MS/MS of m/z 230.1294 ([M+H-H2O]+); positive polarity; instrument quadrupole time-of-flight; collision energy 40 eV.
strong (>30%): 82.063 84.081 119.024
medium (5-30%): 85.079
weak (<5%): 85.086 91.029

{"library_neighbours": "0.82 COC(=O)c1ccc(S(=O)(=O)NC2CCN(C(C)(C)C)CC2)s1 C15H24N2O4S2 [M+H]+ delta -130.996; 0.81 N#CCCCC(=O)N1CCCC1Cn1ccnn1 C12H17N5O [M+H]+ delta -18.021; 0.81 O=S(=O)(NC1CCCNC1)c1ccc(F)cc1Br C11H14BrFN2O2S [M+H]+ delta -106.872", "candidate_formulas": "C10H18FN3O3 (-2.2 ppm), C13H17N3O2 (+2.5 ppm), C12H22ClNO2 (-4.9 ppm), C8H18ClN7 (+5.9 ppm), C8H17F4N3O (+7.7 ppm); 6 CHNOPSFCl formulas within 10 ppm", "formula": "C13H17N3O2", "diagnostic_ions": "84.081 = tetrahydropyridinium (piperidine type)", "name": "5-[2-(2-hydroxyethyl)piperidine-1-carbonyl]-1H-pyrrole-3-carbonitrile", "smiles": "N#Cc1c[nH]c(C(=O)N2CCCCC2CCO)c1"}
